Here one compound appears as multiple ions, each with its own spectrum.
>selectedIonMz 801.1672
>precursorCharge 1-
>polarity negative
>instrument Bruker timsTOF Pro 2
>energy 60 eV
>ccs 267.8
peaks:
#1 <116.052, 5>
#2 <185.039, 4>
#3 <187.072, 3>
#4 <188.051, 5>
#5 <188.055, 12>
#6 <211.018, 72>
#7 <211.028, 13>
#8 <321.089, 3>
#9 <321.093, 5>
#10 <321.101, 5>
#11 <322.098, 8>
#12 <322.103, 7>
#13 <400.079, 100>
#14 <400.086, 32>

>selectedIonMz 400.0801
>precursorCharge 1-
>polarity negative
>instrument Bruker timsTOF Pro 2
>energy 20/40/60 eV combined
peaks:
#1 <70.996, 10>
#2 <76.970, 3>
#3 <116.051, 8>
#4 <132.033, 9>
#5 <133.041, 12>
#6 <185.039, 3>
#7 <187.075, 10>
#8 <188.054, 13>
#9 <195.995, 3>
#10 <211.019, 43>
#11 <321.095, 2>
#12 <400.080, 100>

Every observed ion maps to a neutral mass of 401.0872 from 801.1672 as [2M-H]-; 401.0874 from 400.0801 as [M-H]-.
- Based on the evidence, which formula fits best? C19H19N3O3S2
- For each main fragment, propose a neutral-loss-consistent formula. from the [2M-H]- precursor, 400.079 C19H18N3O3S2-, 322.103 C18H16N3OS-, 211.018 C8H7N2O3S-, 188.055 C11H10NS-
- Suggested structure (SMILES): O=S(C)(=O)Nc1cccc(NC(=O)c2sc(Cc3ccccc3)nc2C)c1
- Which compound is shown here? 2-benzyl-N-(3-methanesulfonamidophenyl)-4-methyl-1,3-thiazole-5-carboxamide
